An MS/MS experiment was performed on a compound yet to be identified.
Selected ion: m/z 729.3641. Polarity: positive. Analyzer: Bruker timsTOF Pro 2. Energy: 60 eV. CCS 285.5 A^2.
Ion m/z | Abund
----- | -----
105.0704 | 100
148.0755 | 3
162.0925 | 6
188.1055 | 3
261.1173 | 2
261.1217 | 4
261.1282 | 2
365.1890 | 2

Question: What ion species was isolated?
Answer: [2M+H]+
Question: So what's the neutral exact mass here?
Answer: 364.1787
Question: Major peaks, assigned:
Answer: 261.1217 C14H17N2O3+; 162.0925 C10H12NO+; 105.0704 C8H9+
Question: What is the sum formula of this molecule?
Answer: C22H24N2O3
Question: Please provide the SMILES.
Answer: c1cc(C)ccc1CN1C(=O)CCC1C(=O)N1CCc2cc(O)ccc2C1
